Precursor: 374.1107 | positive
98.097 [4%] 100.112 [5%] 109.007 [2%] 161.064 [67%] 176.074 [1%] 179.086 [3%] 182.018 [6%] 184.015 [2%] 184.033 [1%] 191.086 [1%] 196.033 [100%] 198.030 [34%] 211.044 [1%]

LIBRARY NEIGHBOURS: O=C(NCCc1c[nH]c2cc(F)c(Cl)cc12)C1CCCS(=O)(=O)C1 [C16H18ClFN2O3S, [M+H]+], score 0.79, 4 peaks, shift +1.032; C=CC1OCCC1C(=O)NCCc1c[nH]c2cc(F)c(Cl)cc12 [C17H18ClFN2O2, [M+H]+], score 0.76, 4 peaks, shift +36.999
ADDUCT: [M+H]+
NEUTRAL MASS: 373.1027
CANDIDATE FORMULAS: C16H21ClFN3O2S (+1.9 ppm), C16H16ClN7O2 (-5.3 ppm), C15H29Cl2NOS2 (-8.9 ppm), C12H17ClFN9S (+9.1 ppm); 114 CHNOPSFCl formulas within 10 ppm
FORMULA: C16H21ClFN3O2S
SMILES: O=S(=O)(NCCc1c[nH]c2cc(F)c(Cl)cc12)N1CCCCCC1
INSTRUMENT: Bruker timsTOF Pro 2
COLLISION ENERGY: 40 eV
CCS: 172.7
